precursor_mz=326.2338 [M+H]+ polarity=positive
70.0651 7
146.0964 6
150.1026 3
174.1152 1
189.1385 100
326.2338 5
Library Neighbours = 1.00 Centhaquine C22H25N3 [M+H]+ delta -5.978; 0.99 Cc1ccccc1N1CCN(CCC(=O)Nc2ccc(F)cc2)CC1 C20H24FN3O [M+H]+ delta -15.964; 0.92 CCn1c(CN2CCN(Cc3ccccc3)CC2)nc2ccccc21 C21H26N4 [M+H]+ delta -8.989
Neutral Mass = 325.2266
Formula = C19H27N5
Fragments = 189.1385 C12H17N2+, 146.0964 C10H12N+, 70.0651 C4H8N+
Class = Piperazines
Smiles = Cc1ccccc1N1CCN(CCc2nnc3n2CCCC3)CC1
Name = Dapiprazole
Instrument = Orbitrap ID-X
Collision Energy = NCE 30%
